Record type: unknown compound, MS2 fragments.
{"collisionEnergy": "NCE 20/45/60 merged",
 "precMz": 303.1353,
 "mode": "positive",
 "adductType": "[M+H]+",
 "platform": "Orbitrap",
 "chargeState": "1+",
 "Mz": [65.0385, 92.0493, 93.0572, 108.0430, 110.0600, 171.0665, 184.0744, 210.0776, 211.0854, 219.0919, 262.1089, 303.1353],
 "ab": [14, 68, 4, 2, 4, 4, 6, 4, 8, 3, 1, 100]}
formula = C17H14N6
smiles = c1ccc(-c2cc(NCc3cccnc3)n3ncnc3n2)cc1
